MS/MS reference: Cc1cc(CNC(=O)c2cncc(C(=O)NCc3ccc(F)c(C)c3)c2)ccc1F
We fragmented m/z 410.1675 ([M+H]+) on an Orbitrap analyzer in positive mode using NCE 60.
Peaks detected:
108.0442 <50>; 111.0603 <34>; 123.0603 <999>; 136.0393 <81>; 138.0713 <179>
273.1045 <20>
